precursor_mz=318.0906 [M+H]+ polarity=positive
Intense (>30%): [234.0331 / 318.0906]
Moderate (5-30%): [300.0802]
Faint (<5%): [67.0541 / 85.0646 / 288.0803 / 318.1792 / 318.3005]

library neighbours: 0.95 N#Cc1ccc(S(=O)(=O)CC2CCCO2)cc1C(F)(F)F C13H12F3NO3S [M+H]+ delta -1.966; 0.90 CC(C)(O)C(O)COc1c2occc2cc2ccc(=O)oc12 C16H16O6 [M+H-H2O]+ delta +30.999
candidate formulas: C15H15N3O3S (-0.3 ppm), C15H12F5NO (-1.8 ppm), C11H19F3NO2PS (+2.2 ppm), C9H21Cl2N5OS (-3.4 ppm), C17H16ClNO3 (+4.6 ppm); 29 CHNOPSFCl formulas within 5 ppm
formula: C15H15N3O3S
groups: pyridine, thiophene, pyrimidine
smiles: Cn1c(=O)n(CC2CCCO2)c(=O)c2c3cccnc3sc21
instrument: Orbitrap ID-X
collision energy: 20% (normalized)
